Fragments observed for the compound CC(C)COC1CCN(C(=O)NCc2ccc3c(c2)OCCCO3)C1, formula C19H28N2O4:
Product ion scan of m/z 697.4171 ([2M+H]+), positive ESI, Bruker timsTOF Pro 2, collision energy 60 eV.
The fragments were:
major [30-100%] at m/z 163.076 [C10H11O2+]; 170.118 [C9H16NO2+].
moderate [5-30%] at m/z 144.140 [C8H18NO+]; 349.212 [C19H29N2O4+].
minor [0-5%] at m/z 135.045 [C8H7O2+]; 199.145 [C10H19N2O2+]; 70.067; 114.055 [C5H8NO2+].
CCS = 268.0
